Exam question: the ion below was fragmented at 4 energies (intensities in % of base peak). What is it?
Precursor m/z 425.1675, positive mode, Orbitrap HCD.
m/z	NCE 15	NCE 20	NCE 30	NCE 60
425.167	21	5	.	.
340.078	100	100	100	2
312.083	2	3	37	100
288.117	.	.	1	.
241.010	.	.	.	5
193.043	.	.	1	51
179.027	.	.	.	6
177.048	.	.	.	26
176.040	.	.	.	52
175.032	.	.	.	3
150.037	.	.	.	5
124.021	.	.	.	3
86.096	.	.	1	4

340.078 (C14H18N3O3S2+) dominates at low energy and 312.083 (C13H18N3O2S2+) at high energy.
Which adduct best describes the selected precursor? [M+H]+. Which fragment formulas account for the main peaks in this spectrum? 340.078 C14H18N3O3S2+; 312.083 C13H18N3O2S2+; 193.043 C9H9N2OS+; 177.048 C9H9N2S+; 176.040 C9H8N2S+. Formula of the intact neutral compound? C19H28N4O3S2. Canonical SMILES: CCCN(C)S(=O)(=O)c1cc(-c2nc(C)cs2)n(CC(=O)N2CCCCC2)c1. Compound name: N-METHYL-5-(4-METHYL-1,3-THIAZOL-2-YL)-1-[2-OXO-2-(PIPERIDIN-1-YL)ETHYL]-N-PROPYL-1H-PYRROLE-3-SULFONAMIDE.
